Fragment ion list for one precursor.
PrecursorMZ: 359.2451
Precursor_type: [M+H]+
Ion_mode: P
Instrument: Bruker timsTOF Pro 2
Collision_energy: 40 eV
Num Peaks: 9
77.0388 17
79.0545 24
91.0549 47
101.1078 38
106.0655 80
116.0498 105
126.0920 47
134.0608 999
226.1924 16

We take [M+H]+, so the intact neutral weighs 359.2451 - 1.0073 = 358.2378 Da.
Within 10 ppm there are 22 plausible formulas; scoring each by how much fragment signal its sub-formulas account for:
C13H30N10S +0.7 ppm, 92%
C20H30N4O2 +2.6 ppm, 100%
C15H31ClN8 +5.0 ppm, 92%
Taking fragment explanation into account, C20H30N4O2 ranks highest (+2.6 ppm; RDBE 8).
Major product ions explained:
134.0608 C8H8NO+, loss of C12H23N3O
126.0920 C7H12NO+, loss of C13H19N3O
116.0498 C8H6N+, loss of C12H25N3O2
106.0655 C7H8N+, loss of C13H23N3O2
91.0549 C7H7+, loss of C13H24N4O2
Structure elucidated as CNc1ccccc1C(=O)N1CCC(CC(=O)N2CCN(C)CC2)CC1; its formula is C20H30N4O2.
